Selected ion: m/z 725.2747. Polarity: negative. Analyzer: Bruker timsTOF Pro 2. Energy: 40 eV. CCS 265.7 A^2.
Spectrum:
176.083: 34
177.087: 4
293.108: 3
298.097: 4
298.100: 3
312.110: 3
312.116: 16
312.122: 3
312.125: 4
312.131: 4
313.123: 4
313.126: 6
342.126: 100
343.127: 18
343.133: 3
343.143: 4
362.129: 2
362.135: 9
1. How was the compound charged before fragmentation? [2M-H]-
2. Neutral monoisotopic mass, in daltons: 363.1394
3. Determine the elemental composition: C18H19F2N3O3
4. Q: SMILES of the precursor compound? CC1Cc2c(C(=O)NC3(c4c(F)cccc4F)COC3)n[nH]c2C(C)O1
5. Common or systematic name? rac-(5R,7S)-N-[3-(2,6-difluorophenyl)oxetan-3-yl]-5,7-dimethyl-1H,4H,5H,7H-pyrano[3,4-c]pyrazole-3-carboxamide
